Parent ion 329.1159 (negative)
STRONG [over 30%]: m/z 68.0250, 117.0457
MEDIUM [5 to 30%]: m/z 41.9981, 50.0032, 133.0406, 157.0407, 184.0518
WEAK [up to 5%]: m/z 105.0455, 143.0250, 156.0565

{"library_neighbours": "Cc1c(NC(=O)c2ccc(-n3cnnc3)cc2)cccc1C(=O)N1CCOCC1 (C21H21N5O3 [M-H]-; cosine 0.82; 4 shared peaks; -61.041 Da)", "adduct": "[M-H]-", "neutral_mass": "330.1229", "candidate_formulas": "C20H17F3O (+0.1 ppm), C16H23ClO5 (-0.7 ppm), C18H14N6O (+0.8 ppm), C9H20ClFN6O4 (+4.0 ppm), C17H19ClN4O (-4.7 ppm); 33 CHNOPSFCl formulas within 5 ppm", "formula": "C18H14N6O", "diagnostic_ions": "41.9981 = cyanate", "smiles": "O=C(Nc1ccc(-n2ccnc2)cc1)c1ccc(-n2cnnc2)cc1", "instrument": "Orbitrap ID-X", "collision_energy": "60% (normalized)"}
